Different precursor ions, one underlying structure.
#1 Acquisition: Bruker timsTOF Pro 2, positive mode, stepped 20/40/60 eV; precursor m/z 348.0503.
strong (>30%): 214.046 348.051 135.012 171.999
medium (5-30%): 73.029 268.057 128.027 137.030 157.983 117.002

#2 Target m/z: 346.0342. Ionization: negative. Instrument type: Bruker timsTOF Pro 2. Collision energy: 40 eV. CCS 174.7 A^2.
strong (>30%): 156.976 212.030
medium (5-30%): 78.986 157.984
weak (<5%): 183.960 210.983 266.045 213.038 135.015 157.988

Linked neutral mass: 347.0430 from 348.0503 as [M+H]+; 347.0415 from 346.0342 as [M-H]-
Q: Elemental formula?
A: C14H18ClNO3S2
Q: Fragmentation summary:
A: from the [M+H]+ precursor, 268.057 C13H15ClNOS+, 214.046 C10H13ClNS+, 171.999 C7H7ClNS+, 137.030 C7H7NS+, 135.012 C4H7O3S+
Q: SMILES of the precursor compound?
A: CC1CCN(C(=O)CCS(C)(=O)=O)c2cc(Cl)ccc2S1
